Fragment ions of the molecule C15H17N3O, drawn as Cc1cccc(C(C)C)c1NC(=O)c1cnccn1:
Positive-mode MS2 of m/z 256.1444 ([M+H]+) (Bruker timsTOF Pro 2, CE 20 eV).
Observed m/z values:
# m/e  rel_int  ion
79.0294  0.06  C4H3N2+
107.0243  0.10  C5H3N2O+
158.0967  0.04  C11H12N+
196.0872  1.00  C12H10N3+
214.0976  0.94  C12H12N3O+
238.1352  0.07  C15H16N3+
256.1454  0.05  C15H18N3O+
CCS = 157.7
